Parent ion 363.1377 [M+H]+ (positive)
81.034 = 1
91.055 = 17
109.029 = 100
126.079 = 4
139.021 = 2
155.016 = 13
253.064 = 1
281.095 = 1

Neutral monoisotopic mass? 362.1300
Deduce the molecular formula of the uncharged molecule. C18H22N2O4S
Elemental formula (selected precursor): C18H23N2O4S+
Translate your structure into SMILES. Cc1ccc(S(=O)(=O)N2CCCN(C(=O)c3occc3C)CC2)cc1
Any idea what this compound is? 1-(4-methylbenzenesulfonyl)-4-(3-methylfuran-2-carbonyl)-1,4-diazepane
Instrument: Bruker timsTOF Pro 2
CE: 40 eV
Collision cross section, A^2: 260.0
